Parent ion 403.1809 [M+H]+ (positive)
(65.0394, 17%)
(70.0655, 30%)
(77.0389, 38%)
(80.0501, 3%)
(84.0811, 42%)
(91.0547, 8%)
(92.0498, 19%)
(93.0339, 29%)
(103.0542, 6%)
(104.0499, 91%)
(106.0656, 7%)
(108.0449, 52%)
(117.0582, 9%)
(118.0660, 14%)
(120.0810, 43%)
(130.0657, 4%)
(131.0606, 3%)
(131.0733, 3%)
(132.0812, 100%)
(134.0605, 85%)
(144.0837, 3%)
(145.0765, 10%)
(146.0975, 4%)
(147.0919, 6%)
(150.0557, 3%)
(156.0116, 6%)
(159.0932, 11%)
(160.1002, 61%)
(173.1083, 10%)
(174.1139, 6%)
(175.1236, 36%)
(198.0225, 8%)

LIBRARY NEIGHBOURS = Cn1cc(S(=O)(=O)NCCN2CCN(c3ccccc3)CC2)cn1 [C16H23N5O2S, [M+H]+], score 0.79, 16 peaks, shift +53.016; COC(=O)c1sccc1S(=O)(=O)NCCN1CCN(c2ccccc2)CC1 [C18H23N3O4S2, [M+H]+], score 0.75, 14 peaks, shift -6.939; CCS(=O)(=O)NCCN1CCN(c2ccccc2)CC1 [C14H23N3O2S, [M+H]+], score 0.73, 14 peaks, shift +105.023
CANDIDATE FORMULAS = C15H21F3N8O2 (-0.8 ppm), C20H26N4O3S (+2.6 ppm), C27H27ClO (-3.5 ppm); 121 CHNOPSFCl formulas within 10 ppm
FORMULA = C20H26N4O3S
FRAGMENTS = 175.1236 C11H15N2+, 160.1002 C10H12N2+, 134.0605 C8H8NO+, 132.0812 C9H10N+, 120.0810 C8H10N+, 104.0499 C7H6N+, 84.0811 C5H10N+, 77.0389 C6H5+
DIAGNOSTIC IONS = 77.0389 = phenyl
SMILES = O=S(=O)(NCCN1CCN(c2ccccc2)CC1)c1ccc(NC(C)=O)cc1
NAME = N-(4-{[2-(4-phenylpiperazin-1-yl)ethyl]sulfamoyl}phenyl)acetamide
INSTRUMENT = Bruker timsTOF Pro 2
COLLISION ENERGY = 60 eV
CCS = 204.6
